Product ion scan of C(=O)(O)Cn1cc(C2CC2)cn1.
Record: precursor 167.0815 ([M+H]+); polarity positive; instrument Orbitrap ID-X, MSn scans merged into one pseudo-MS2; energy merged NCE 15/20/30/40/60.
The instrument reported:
167.0813 999
121.0758 723
94.0650 136
93.0571 72
67.0540 347
65.0384 258
53.0384 53
41.0385 70
